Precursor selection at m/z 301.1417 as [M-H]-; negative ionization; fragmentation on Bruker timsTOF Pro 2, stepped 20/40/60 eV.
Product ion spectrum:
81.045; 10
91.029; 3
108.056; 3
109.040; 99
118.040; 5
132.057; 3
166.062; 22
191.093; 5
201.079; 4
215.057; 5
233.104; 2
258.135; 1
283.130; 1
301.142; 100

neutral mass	302.1491
formula	C14H18N6O2
rdbe	9
groups	amide, phenol, tertiary amine, piperazine, imidazole, pyrimidine
name	4-[3-(1H-imidazol-2-yl)-4-methylpiperazine-1-carbonyl]-6-methylpyrimidin-2-ol
smiles	Cc1cc(C(=O)N2CCN(C)C(c3ncc[nH]3)C2)nc(O)n1
